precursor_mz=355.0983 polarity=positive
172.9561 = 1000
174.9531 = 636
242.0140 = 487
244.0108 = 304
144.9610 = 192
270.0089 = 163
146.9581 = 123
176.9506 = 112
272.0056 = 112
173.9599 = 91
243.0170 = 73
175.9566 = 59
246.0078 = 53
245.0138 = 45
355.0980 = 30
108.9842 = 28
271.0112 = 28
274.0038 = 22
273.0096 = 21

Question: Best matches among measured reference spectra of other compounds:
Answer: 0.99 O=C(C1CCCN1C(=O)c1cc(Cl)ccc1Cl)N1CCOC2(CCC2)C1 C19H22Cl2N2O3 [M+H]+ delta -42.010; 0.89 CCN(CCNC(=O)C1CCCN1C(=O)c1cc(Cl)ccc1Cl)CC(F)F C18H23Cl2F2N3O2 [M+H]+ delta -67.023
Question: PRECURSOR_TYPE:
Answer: [M+H]+
Question: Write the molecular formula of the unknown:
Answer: C17H20Cl2N2O2
Question: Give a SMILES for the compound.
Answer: O=C(NC1CCCC1)C1CCCN1C(=O)c1cc(Cl)ccc1Cl
Question: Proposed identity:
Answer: N-cyclopentyl-1-(2,5-dichlorobenzoyl)pyrrolidine-2-carboxamide
Question: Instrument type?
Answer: Bruker timsTOF Pro 2
Question: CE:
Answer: stepped 20/40/60 eV
Question: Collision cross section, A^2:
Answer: 183.9
